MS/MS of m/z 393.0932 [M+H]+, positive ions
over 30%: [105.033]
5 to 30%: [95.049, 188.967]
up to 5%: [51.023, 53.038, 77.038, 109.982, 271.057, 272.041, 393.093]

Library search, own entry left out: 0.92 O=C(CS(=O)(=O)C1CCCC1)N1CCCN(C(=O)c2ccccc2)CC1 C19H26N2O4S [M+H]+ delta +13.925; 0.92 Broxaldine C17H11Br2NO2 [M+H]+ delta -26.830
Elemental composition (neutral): C18H20N2O4S2
Which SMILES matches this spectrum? C1CC(NC(=O)c2ccccc2)CCN1C(=O)c1cc(S(C)(=O)=O)cs1
Which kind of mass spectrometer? Orbitrap ID-X
Collision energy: merged NCE 20/30/60
